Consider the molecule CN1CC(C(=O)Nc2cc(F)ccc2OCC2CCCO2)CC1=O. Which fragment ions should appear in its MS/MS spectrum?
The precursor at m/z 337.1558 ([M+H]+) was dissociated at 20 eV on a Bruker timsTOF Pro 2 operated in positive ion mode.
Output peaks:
strong (>30%): 337.156 294.113 253.099
medium (5-30%): 212.108 210.057 98.061 85.065
weak (<5%): 319.147 126.055
